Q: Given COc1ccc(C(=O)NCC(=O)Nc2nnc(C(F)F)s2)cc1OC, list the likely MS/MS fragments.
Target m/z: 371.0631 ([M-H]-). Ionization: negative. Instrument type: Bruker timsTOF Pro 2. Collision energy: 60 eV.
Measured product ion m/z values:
-----
72.987 | 22
74.972 | 19
81.976 | 15
98.036 | 6
107.014 | 23
108.981 | 6
118.030 | 8 [C7H4NO-]
118.033 | 5
122.038 | 100
129.988 | 58 [C3HFN3S-]
146.024 | 21
149.995 | 57
150.032 | 97
163.026 | 16
176.035 | 6
178.051 | 33 [C9H8NO3-]
190.015 | 99
205.038 | 57
-----
Collision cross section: 184.0
